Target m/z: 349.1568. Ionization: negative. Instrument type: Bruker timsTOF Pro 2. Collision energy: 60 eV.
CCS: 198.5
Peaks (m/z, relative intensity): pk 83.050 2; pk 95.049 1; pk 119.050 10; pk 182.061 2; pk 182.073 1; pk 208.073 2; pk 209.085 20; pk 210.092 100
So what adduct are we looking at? [M-H]-
Molecular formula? C21H22N2O3
Deduced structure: O=C1CCCCC(C(=O)Nc2cccc(-c3ccc4c(c3)CCO4)c2)N1
